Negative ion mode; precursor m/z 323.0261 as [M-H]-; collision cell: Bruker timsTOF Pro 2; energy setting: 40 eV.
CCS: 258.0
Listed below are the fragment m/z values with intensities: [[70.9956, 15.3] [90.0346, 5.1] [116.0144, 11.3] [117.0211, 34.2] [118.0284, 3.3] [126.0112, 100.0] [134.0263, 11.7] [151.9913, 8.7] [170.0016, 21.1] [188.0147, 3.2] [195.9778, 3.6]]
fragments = 170.0016 C7H5ClNO2-; 151.9913 C7H3ClNO-; 134.0263 C7H4NO2-; 126.0112 C6H5ClN-; 116.0144 C7H2NO-
formula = C14H13ClN2O3S
smiles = CCc1nc(CC(=O)Nc2ccc(C(=O)O)c(Cl)c2)cs1
name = 2-chloro-4-[2-(2-ethyl-1,3-thiazol-4-yl)acetamido]benzoic acid
